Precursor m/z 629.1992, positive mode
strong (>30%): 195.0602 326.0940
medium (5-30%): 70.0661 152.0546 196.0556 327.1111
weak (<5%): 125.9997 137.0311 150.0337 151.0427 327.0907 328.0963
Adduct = [2M+Na]+
Neutral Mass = 303.1041
Formula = C15H17N3O2S
Smiles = O=C(c1cc(C2CC2)on1)N1CCCCC1c1nccs1
Instrument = Bruker timsTOF Pro 2
Collision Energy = 60 eV
Ccs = 250.9
